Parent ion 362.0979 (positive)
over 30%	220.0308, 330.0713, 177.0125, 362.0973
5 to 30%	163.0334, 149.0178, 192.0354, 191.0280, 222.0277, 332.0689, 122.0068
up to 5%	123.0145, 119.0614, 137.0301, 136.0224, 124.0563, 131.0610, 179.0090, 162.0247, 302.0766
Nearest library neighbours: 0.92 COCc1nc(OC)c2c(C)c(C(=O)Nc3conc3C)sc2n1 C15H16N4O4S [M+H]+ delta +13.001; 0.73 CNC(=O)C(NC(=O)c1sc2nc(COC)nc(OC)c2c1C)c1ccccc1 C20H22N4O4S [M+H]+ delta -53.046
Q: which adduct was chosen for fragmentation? [M+H]+
Determine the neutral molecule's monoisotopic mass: 361.0896
Based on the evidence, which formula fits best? C17H16FN3O3S
Parent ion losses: CH4O (methanol) to 330.0713
Anyone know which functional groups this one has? amide, methoxy, benzene ring, thiophene, pyrimidine, aryl fluoride
SMILES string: COCc1nc(OC)c2c(C)c(C(=O)Nc3ccc(F)cc3)sc2n1
MS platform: Bruker timsTOF Pro 2
Which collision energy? stepped 20/40/60 eV
CCS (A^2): 187.4
